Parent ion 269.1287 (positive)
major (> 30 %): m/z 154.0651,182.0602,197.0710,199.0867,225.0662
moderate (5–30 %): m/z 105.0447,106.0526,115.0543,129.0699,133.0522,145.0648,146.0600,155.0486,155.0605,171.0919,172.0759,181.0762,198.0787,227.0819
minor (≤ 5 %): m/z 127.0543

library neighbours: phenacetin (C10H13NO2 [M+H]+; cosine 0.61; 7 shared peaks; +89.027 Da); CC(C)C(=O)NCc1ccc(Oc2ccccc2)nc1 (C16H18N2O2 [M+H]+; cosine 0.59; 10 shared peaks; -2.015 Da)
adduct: [M+H]+
formula: C16H16N2O2
groups: lactam; benzene ring; pyridine
smiles: CC(C)Oc1ccccc1-c1cnc2c(c1)CC(=O)N2
name: 5-[2-(propan-2-yloxy)phenyl]-1H,2H,3H-pyrrolo[2,3-b]pyridin-2-one
instrument: Orbitrap ID-X
collision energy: 60% (normalized)
